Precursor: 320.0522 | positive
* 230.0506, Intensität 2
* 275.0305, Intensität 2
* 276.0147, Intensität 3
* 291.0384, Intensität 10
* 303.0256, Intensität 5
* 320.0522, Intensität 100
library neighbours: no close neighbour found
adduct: [M+H]+
candidate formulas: C14H13N3O2S2 (0.0 ppm), C9H14ClN7S2 (+2.7 ppm), C8H19Cl2N5S2 (-3.0 ppm), C11H11F2N3O4S (+3.4 ppm), C8H16Cl2FN5OS (+3.9 ppm); 38 CHNOPSFCl formulas within 5 ppm
formula: C14H13N3O2S2
precursor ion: C14H14N3O2S2+
fragments: 303.0256 C14H11N2O2S2+
neutral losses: H3N (ammonia) to 303.0256
smiles: COc1cccc(-c2cc3nc(SC)n(N)c(=O)c3s2)c1
instrument: Orbitrap ID-X
collision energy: NCE 20
